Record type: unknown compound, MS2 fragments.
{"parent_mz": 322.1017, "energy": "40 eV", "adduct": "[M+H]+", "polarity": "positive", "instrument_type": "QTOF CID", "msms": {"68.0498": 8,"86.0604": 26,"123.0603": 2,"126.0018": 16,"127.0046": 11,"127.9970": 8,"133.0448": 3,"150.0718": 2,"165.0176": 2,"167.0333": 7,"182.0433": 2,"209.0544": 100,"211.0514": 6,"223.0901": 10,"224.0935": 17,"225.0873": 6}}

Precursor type [M+H]+; M(neutral) = 322.1017 - 1.0073 = 321.0944 Da.
formula_candidates=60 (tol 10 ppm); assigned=C15H16FN3O2S; error=-0.9 ppm; rdbe=9
MS2 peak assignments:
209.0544 C10H10FN2S+, loss of C5H7NO2
86.0604 C4H8NO+, loss of C11H9FN2OS
68.0498 C4H6N+, loss of C11H11FN2O2S
Cleaved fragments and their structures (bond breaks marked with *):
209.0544 *Nc1nc(-c2ccc(F)cc2)c(C)s1
86.0604 *C1CC(O)CN1
68.0498 *C1CNC(*)C1
Result: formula C15H16FN3O2S, SMILES Cc1sc(NC(=O)C2CC(O)CN2)nc1-c1ccc(F)cc1
